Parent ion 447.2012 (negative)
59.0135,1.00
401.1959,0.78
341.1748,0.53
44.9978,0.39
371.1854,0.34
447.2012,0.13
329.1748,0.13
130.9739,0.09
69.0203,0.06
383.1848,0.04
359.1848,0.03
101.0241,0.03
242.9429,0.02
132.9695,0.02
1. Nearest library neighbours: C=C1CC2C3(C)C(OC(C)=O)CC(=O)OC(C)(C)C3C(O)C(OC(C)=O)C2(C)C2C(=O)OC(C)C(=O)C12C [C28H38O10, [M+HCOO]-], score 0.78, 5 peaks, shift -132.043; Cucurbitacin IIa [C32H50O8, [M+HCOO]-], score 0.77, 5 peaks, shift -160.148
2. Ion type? [M+HCOO]-
3. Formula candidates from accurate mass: C18H31ClN4O4 (-1.0 ppm), C13H32Cl2N8O2 (+1.2 ppm), C17H31FN6S2 (-1.4 ppm), C23H30O6 (-3.1 ppm), C19H26N6O4 (+3.6 ppm); 44 CHNOPSFCl formulas within 5 ppm
4. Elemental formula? C23H30O6
5. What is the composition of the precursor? C24H31O8-
6. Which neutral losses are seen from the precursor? CH2O2 (formic acid from the adduct) to 401.1959
7. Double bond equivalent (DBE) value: 9
8. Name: Cortisone acetate
9. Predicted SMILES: CC(=O)OCC(=O)C1(O)CCC2C3CCC4=CC(=O)CCC4(C)C3C(=O)CC21C
10. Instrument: Orbitrap ID-X
11. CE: NCE 15
